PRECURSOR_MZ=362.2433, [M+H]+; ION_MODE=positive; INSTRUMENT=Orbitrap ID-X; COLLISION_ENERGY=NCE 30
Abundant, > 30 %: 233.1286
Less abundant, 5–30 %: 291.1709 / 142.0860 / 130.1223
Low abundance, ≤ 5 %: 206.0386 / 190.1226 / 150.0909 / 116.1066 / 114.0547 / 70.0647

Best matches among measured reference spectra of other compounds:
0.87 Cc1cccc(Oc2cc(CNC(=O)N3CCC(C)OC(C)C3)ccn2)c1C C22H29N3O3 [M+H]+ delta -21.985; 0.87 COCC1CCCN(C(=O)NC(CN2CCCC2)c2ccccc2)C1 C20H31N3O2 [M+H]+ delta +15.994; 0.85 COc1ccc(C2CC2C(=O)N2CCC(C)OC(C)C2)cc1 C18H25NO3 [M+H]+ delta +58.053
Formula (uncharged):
C20H31N3O3
Total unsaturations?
7
Substructures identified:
alcohol; methoxy; aniline nitrogen; urea; benzene ring; piperidine; pyrrolidine
Proposed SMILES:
COc1ccccc1N1CCC(NC(=O)N2CCCC2CC(C)O)CC1
